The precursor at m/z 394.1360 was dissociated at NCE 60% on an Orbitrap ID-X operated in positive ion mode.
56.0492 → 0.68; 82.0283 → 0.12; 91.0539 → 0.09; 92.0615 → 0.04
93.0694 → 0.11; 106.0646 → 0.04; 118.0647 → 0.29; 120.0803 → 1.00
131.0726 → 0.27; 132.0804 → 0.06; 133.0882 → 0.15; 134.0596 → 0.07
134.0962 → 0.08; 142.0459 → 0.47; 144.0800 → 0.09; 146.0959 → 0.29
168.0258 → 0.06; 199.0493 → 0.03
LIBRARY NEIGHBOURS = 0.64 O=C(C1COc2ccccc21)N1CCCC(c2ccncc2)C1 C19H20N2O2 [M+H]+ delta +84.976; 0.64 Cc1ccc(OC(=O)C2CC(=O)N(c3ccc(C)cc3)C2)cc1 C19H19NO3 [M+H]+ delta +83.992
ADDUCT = [M+H]+
FORMULA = C19H18F3N3O3
FRAGMENTS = 142.0459 C7H6F2N+; 120.0803 C8H10N+; 56.0492 C3H6N+
SMILES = Cc1ccc(N2CC(CNC(=O)Nc3ccccc3C(F)(F)F)OC2=O)cc1
